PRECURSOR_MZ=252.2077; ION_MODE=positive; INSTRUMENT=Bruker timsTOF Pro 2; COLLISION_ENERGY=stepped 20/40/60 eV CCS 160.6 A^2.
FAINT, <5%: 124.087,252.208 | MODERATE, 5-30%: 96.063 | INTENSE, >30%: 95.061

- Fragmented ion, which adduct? [M+H]+
- Formula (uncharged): C14H25N3O
- Which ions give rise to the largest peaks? 95.061 C5H7N2+
- Any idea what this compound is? {[(2S,3R)-2-tert-butyloxolan-3-yl]methyl}[(1-methyl-1H-pyrazol-5-yl)methyl]amine
- Molecular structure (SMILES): Cn1nccc1CNCC1CCOC1C(C)(C)C
